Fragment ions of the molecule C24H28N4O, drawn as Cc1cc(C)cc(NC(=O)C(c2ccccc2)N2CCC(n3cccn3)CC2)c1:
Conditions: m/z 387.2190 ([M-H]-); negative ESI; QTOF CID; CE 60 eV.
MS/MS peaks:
mz	64.0073	67.0305	93.0458	116.0506	118.0664	120.0814	169.0767	236.1053
height	0.04	1.00	0.06	0.04	0.03	0.58	0.05	0.11
ion	-	C3H3N2-	C5H5N2-	C8H6N-	C8H8N-	C8H10N-	C11H9N2-	-
Ion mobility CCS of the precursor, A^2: 207.6
